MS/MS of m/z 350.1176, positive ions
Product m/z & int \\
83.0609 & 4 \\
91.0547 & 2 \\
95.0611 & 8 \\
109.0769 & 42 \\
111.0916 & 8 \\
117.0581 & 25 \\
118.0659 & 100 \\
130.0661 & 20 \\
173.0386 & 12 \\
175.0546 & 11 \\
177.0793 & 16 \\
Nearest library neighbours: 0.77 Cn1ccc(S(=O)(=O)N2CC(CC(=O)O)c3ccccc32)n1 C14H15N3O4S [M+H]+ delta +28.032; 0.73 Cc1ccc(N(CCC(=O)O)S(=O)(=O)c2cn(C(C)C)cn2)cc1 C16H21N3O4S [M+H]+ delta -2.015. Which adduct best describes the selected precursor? [M+H]+. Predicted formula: C16H19N3O4S. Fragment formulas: 177.0793 C10H11NO2+; 130.0661 C9H8N+; 118.0659 C8H8N+; 117.0581 C8H7N+; 109.0769 C6H9N2+. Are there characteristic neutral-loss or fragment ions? 91.0547 = benzyl/tropylium. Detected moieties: carboxylic acid; aniline nitrogen; sulfonamide; benzene ring; pyrazole. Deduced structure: Cn1cc(S(=O)(=O)N2CC(CC(=O)O)c3ccccc32)c(CC)n1. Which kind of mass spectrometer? Bruker timsTOF Pro 2. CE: 40 eV. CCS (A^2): 172.8.
